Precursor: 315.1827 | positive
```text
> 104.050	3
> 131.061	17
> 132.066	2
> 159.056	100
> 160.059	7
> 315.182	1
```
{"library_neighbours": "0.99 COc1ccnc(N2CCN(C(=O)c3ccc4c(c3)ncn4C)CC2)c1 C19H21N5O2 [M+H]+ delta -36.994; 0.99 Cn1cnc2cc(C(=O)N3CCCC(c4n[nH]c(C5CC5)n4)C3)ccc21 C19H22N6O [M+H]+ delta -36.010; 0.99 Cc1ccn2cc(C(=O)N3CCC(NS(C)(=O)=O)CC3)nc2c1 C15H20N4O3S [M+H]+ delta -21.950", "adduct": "[M+H]+", "neutral_mass": "314.1743", "formula": "C17H22N4O2", "smiles": "CC(=O)N1CCC(CNC(=O)c2ccn3c(C)cnc3c2)CC1", "name": "N-[(1-acetylpiperidin-4-yl)methyl]-3-methylimidazo[1,2-a]pyridine-7-carboxamide", "instrument": "Bruker timsTOF Pro 2", "collision_energy": "40 eV", "ccs": "170.6"}
